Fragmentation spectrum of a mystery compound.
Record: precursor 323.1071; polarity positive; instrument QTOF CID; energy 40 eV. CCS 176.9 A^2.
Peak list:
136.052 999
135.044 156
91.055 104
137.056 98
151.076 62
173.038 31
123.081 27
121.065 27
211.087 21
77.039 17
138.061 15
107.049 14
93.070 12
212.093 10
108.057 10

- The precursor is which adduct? [M+H]+
- Formula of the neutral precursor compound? C15H18N2O4S
- Candidate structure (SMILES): COc1cccc(CNc2ccc(S(C)(=O)=O)nc2)c1OC
